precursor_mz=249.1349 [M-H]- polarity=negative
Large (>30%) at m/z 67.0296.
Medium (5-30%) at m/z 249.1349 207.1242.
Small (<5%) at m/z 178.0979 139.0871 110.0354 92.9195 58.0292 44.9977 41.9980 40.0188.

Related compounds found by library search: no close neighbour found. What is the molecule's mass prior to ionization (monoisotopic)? 250.1430. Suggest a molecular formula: C12H18N4O2. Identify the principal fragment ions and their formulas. 207.1242 C10H15N4O-; 67.0296 C3H3N2-. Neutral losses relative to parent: C2H2O (ketene) to 207.1242. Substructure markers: 41.9980 = cyanate. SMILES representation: CC(=O)N1CCC(NC(=O)c2cnc[nH]2)C(C)C1. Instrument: Orbitrap ID-X. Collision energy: NCE 45%.
